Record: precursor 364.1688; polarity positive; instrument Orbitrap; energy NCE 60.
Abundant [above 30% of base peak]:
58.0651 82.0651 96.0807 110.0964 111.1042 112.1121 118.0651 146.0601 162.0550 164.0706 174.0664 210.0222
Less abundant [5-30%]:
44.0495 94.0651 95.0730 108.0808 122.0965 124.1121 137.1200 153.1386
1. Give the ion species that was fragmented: [M+H]+
2. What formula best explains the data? C18H25N3O3S
3. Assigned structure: CN1CCCC2(CCN(S(=O)(=O)c3ccc4c(c3)CCC(=O)N4)C2)C1
